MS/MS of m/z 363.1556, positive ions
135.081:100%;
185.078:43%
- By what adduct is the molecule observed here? [M+H]+
- Give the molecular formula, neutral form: C16H24F2N2O3S
- Identify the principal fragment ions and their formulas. 185.078 C10H11F2O+
- Groups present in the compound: tertiary amine; sulfonamide; benzene ring; pyrrolidine
- Elucidated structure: CCNS(=O)(=O)C1CCN(Cc2cc(C)c(OC(F)F)c(C)c2)C1
- Name: 1-{[4-(difluoromethoxy)-3,5-dimethylphenyl]methyl}-N-ethylpyrrolidine-3-sulfonamide
- Instrument: Bruker timsTOF Pro 2
- CE: 40 eV
- Collision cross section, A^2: 185.6
